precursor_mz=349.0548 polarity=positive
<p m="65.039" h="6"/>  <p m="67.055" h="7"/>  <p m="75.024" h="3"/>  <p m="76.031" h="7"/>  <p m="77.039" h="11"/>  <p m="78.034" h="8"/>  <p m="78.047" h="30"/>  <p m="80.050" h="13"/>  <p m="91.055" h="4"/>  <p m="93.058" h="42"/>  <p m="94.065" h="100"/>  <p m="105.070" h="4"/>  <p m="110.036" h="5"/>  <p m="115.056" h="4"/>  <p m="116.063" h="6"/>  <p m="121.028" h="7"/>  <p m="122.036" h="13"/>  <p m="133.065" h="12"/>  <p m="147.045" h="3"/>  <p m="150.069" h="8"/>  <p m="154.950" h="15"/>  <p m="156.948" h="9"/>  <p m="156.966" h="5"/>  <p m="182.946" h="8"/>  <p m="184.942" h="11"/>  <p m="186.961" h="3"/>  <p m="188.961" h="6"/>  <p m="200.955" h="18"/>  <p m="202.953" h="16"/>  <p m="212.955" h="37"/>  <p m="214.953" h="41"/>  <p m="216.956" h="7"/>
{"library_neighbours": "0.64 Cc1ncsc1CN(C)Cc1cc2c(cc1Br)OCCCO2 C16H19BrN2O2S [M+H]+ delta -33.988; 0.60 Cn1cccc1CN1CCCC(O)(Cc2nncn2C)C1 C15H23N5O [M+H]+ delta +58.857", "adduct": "[M+H]+", "formula": "C16H17BrN2O2", "fragments": "212.955 C8H6BrO2+, 94.065 C6H8N+, 93.058 C6H7N+", "rdbe": "9", "smiles": "Brc1cc(CNCc2cccnc2)cc2c1OCCCO2", "instrument": "Bruker timsTOF Pro 2", "collision_energy": "60 eV", "ccs": "175.2"}
